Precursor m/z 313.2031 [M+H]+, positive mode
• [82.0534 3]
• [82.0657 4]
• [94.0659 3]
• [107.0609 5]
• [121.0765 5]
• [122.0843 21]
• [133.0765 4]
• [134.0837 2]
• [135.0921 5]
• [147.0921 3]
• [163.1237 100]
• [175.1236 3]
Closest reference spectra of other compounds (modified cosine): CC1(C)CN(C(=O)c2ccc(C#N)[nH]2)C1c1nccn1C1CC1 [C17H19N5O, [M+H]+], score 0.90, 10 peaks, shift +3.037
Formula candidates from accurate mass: C18H24N4O (+2.6 ppm), C16H29N2O2P (-2.7 ppm), C12H26F2N4O3 (-4.7 ppm), C13H24F4N4 (+6.8 ppm), C12H29ClN4O3 (+9.6 ppm); 19 CHNOPSFCl formulas within 10 ppm
Which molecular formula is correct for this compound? C18H24N4O
Which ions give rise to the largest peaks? 163.1237 C10H15N2+, 122.0843 C7H10N2+, 107.0609 C6H7N2+
Propose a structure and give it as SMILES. CC1CC(C#N)(C(=O)N2CC(C)(C)C2c2nccn2C2CC2)C1
MS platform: Bruker timsTOF Pro 2
Collision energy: 40 eV
CCS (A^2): 175.4
